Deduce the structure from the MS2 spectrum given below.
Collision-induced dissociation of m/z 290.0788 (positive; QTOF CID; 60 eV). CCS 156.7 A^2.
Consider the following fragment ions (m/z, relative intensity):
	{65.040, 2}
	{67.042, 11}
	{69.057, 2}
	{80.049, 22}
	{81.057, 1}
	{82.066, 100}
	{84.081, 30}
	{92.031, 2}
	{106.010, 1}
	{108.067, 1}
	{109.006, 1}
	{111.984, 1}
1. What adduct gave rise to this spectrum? [M+H]+
2. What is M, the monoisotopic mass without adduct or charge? 289.0708
3. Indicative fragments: 84.081 = tetrahydropyridinium (piperidine type)
4. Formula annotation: C8H14F3N3O3S
5. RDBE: 2
6. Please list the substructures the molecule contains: amide, sulfonamide, piperidine, trifluoromethyl
7. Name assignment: 1-sulfamoyl-N-(2,2,2-trifluoroethyl)piperidine-4-carboxamide
8. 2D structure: NS(=O)(=O)N1CCC(C(=O)NCC(F)(F)F)CC1
